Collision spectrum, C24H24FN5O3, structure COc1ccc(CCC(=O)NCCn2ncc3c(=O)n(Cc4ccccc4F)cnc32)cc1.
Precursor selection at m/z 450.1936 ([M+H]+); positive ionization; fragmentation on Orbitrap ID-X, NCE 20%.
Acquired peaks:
(121.065 9)  (206.118 100)  (245.084 4)  (271.099 7)  (288.126 80)  (288.162 3)  (432.183 8)  (450.193 88)
